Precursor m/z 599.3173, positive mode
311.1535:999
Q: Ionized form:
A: [2M+Na]+
Q: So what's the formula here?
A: C17H21FN2O
Q: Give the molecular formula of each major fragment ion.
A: 311.1535 C17H21FN2NaO+
Q: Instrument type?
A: Bruker timsTOF Pro 2
Q: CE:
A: 20 eV
Q: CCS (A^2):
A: 243.1
